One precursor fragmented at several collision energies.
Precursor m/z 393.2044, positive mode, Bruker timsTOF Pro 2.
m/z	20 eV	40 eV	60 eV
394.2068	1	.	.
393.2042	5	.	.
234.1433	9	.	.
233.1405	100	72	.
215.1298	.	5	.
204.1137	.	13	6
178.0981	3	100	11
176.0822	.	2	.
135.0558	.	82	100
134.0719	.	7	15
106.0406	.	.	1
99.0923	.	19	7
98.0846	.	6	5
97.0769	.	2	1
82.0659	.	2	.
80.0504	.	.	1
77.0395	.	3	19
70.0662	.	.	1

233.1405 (C12H17N4O+) is most intense at low collision energy but is overtaken by 135.0558 (C7H7N2O+) at high collision energy.
Precursor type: [M+H]+. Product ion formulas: 233.1405 C12H17N4O+, 204.1137 C11H14N3O+, 178.0981 C9H12N3O+, 135.0558 C7H7N2O+, 134.0719 C7H8N3+, 99.0923 C5H11N2+, 77.0395 C6H5+. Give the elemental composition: C21H24N6O2. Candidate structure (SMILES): Cc1ccccc1-c1noc(CN2CCN(C(=O)c3cc(C4CC4)[nH]n3)CC2)n1. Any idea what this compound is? 1-(5-cyclopropyl-1H-pyrazole-3-carbonyl)-4-{[3-(2-methylphenyl)-1,2,4-oxadiazol-5-yl]methyl}piperazine.
